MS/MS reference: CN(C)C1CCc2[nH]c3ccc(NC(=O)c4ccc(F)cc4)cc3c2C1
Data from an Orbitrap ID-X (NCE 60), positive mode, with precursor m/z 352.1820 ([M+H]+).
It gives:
strong (>30%): 123.024 [C7H4FO+]
medium (5-30%): 168.081 [C12H10N+] 183.092 [C12H11N2+] 184.100 [C12H12N2+] 186.092 307.125 [C19H16FN2O+]
weak (<5%): 167.073 [C12H9N+] 184.076 [C12H10NO+]
